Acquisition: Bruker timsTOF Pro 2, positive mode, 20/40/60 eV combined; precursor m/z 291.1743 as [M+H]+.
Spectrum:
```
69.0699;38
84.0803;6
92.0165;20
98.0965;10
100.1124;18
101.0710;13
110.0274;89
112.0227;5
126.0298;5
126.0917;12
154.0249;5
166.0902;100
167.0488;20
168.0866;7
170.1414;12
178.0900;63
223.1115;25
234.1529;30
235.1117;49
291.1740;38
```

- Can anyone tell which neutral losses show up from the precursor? C4H8 (butene) to 235.1117
- Which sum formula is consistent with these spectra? C13H26N2O3S
- SMILES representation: CC(C1CC1)N(C)C(=O)NCCS(=O)(=O)C(C)(C)C
